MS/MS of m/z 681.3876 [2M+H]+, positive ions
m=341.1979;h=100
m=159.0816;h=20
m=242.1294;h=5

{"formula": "C19H24N4O2", "fragments": "341.1979 C19H25N4O2+; 159.0816 C11H11O+", "groups": "amide, methoxy, benzene ring, pyrrolidine", "smiles": "COC1CC(c2nncn2C)N(C(=O)c2ccc3c(c2)CCCC3)C1", "instrument": "Bruker timsTOF Pro 2", "collision_energy": "40 eV", "ccs": "253.7"}
